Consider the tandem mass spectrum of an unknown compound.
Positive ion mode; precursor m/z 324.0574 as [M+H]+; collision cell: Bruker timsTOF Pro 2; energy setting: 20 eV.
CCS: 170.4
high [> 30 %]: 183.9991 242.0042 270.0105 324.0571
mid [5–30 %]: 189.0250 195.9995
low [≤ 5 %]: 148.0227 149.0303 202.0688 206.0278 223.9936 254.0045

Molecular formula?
C14H14ClN3O2S
SMILES:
O=C(COCC1CC1)Nc1cccc(-c2nnsc2Cl)c1
